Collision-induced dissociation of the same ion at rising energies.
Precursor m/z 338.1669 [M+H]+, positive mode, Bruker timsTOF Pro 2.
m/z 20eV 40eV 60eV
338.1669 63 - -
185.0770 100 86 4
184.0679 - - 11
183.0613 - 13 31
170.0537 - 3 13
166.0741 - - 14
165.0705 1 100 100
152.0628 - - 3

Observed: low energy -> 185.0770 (C13H10F+) base peak; high energy -> 165.0705 (C10H10FO+) base peak.
Which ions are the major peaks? 185.0770 C13H10F+, 183.0613 C13H8F+, 165.0705 C10H10FO+. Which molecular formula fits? C20H20FN3O. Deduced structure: Cn1cc(CCC(=O)NC(c2ccccc2)c2cccc(F)c2)cn1. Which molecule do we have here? N-[(3-fluorophenyl)(phenyl)methyl]-3-(1-methyl-1H-pyrazol-4-yl)propanamide.
